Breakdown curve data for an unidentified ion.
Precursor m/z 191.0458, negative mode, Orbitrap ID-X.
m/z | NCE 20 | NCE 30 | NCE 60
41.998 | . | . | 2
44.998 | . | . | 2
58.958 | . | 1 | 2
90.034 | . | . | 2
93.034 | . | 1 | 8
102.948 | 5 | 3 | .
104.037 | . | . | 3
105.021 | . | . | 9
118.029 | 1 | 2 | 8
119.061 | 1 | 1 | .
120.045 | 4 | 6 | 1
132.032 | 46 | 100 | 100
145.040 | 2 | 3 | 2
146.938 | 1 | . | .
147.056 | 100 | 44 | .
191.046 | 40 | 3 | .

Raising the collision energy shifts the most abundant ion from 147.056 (C8H7N2O-) to 132.032 (C7H4N2O-).
adduct: [M-H]-
fragments: 147.056 C8H7N2O-, 132.032 C7H4N2O-
formula: C9H8N2O3
smiles: Cn1ncc2cc(C(=O)O)cc(O)c21
